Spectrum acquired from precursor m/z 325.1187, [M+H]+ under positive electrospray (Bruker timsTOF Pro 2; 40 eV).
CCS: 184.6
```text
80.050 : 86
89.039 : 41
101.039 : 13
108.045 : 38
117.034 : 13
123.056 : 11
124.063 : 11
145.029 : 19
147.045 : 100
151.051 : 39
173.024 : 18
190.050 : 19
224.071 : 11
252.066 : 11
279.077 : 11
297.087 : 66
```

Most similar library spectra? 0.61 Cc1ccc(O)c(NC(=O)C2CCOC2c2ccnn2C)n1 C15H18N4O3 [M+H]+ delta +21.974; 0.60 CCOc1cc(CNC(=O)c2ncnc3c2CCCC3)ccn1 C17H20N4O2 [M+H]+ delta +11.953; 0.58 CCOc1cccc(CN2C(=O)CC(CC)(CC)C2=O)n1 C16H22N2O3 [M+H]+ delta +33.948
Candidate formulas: C18H16N2O4 (+1.3 ppm), C10H17F5N2O4 (+1.8 ppm), C7H19ClF2N6O4 (-3.1 ppm), C10H18ClF5N4 (-8.0 ppm); 61 CHNOPSFCl formulas within 10 ppm
Write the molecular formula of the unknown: C18H16N2O4
Fragment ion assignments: 297.087 C16H13N2O4+, 151.051 C7H7N2O2+, 147.045 C9H7O2+, 108.045 C6H6NO+, 80.050 C5H6N+
Proposed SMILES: CCOc1cc(CNC(=O)c2cc(=O)c3ccccc3o2)ccn1
